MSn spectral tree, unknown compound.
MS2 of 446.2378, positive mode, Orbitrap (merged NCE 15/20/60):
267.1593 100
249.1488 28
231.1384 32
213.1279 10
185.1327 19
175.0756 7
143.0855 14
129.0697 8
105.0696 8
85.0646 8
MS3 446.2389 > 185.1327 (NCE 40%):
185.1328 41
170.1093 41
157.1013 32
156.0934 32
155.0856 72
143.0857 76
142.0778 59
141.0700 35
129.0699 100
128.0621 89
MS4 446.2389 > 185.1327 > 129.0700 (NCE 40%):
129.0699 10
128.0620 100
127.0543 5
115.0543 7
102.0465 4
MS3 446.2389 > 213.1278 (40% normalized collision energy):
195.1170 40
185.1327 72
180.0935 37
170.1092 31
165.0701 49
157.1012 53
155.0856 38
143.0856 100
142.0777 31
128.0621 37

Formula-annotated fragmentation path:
C21H36NO9+ -(C7H19NO9)-> C14H17+ -(C4H8)-> C10H9+
C21H36NO9+ -(C6H19NO8)-> C15H17O+
Question: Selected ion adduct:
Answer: [M+NH4]+
Question: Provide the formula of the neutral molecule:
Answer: C21H32O9
Question: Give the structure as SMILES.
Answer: C=C1C(=O)OC2CC(C)=C(C(C)CCCOC3OC(CO)C(O)C(O)C3O)C(O)C12
